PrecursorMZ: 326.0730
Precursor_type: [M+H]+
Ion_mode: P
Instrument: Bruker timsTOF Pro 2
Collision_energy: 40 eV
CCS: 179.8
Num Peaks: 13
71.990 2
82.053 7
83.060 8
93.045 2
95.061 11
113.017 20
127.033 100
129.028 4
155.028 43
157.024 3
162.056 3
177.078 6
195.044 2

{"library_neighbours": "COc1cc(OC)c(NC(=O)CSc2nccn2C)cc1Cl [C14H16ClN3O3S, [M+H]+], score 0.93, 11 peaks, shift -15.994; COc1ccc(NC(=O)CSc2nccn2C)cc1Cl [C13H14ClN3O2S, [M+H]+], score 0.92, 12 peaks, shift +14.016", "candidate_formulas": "C14H16ClN3O2S (+1.7 ppm), C14H13ClFN3O3 (+8.5 ppm), C10H12ClN9S (+9.9 ppm); 80 CHNOPSFCl formulas within 10 ppm", "formula": "C14H16ClN3O2S", "fragments": "155.028 C6H7N2OS+, 127.033 C5H7N2S+, 113.017 C4H5N2S+, 83.060 C4H7N2+, 82.053 C4H6N2+", "smiles": "COc1cc(Cl)c(C)cc1NC(=O)CSc1nccn1C"}
